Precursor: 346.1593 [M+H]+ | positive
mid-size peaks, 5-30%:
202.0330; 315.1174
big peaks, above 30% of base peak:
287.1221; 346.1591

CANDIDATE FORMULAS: C15H21F6NO (-2.1 ppm), C18H23N3O2S (+2.7 ppm), C20H24ClNO2 (+7.1 ppm), C10H22ClF2N7O2 (+8.3 ppm); 59 CHNOPSFCl formulas within 10 ppm
FORMULA: C18H23N3O2S
FRAGMENTS: 315.1174 C17H19N2O2S+; 287.1221 C16H19N2OS+; 202.0330 C11H8NOS+
SMILES: CNC(=O)C(CC(C)C)NC(=O)c1sc(-c2ccccc2)nc1C
INSTRUMENT: Bruker timsTOF Pro 2
COLLISION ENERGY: 20 eV
CCS: 191.0
